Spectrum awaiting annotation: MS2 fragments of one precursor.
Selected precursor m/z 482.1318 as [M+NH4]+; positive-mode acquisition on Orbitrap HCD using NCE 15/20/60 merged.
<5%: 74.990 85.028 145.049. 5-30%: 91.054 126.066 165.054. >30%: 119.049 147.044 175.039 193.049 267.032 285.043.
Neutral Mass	464.0988
Precursor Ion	C18H28NO12S+
Fragments	193.049 C10H9O4+, 147.044 C9H7O2+, 119.049 C8H7O+
Formula	C18H24O12S
Rdbe	7
Class	Lipids and lipid-like molecules / Prenol lipids
Np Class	Terpenoids > Monoterpenoids
Groups	carboxylic acid; alcohol; thioether; glycoside
Smiles	CSC(=O)OCC1=CC(O)C2C(C(=O)O)=COC(OC3OC(CO)C(O)C(O)C3O)C12
Name	paederosidic acid
